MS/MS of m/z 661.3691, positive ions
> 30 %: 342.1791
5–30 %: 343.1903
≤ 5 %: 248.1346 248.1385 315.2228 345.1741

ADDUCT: [2M+Na]+
FORMULA: C17H25N3O3
PRECURSOR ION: C34H50N6NaO6+
FRAGMENTS: 342.1791 C17H25N3NaO3+
SMILES: Cc1ccc(CN(C(=O)CN2CCC(C(N)=O)CC2)C2CC2)o1
INSTRUMENT: Bruker timsTOF Pro 2
COLLISION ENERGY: 60 eV
CCS: 249.9
